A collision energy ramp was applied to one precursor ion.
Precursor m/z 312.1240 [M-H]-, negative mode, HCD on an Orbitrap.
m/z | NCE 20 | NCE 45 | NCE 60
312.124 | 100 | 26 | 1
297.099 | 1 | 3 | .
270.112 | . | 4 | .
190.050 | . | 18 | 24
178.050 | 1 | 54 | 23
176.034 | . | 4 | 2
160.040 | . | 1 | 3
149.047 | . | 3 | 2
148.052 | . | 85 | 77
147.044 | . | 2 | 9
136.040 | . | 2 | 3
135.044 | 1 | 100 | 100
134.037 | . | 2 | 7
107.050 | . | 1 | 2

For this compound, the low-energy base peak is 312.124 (C18H18NO4-) and the high-energy base peak is 135.044 (C8H7O2-).
fragments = 190.050 C10H8NO3-, 178.050 C9H8NO3-, 148.052 C9H8O2-, 135.044 C8H7O2-
formula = C18H19NO4
class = Phenols
smiles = COc1ccc(CCNC(=O)C=Cc2ccc(O)c(O)c2)cc1
name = N-Caffeoyl O-methyltyramine
